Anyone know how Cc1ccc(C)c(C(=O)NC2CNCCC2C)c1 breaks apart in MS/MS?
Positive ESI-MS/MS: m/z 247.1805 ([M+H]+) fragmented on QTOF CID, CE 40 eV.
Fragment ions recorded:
77.040 : 81 (C6H5+)
79.055 : 115 (C6H7+)
98.097 : 100 (C6H12N+)
103.055 : 116 (C8H7+)
105.071 : 999 (C8H9+)
133.066 : 838 (C9H9O+)
CCS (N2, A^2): 163.0
